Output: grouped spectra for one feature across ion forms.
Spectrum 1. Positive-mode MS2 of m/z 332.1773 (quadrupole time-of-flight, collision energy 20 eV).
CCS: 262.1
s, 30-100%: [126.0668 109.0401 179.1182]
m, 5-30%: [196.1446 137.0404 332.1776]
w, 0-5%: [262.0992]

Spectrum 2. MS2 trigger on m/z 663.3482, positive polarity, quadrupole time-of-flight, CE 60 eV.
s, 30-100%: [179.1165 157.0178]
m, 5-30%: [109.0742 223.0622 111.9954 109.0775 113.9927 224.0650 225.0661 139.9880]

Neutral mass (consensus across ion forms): 331.1700 from 332.1773 as [M+H]+, 331.1705 from 663.3482 as [2M+H]+
Q: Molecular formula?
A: C18H22FN3O2
Q: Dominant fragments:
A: from the [M+H]+ precursor, 196.1446 C10H18N3O+, 179.1182 C10H15N2O+, 137.0404 C8H6FO+, 109.0401 C5H5N2O+
Q: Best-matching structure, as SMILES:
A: Fc1cccc2c1C(NC(=O)c1cc(C)n(C(CC)CC)n1)CO2
Q: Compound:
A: N-(4-fluoro-2,3-dihydro-1-benzofuran-3-yl)-5-methyl-1-(pentan-3-yl)-1H-pyrazole-3-carboxamide
